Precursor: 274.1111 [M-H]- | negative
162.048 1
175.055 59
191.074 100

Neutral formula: C13H14FN5O
Parent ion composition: C13H13FN5O-
Determine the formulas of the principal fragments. 191.074 C9H8FN4-
Annotated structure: O=C(NCc1nc(-c2ccc(F)cc2)n[nH]1)NC1CC1
MS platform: Bruker timsTOF Pro 2
Energy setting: 40 eV
CCS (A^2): 165.3
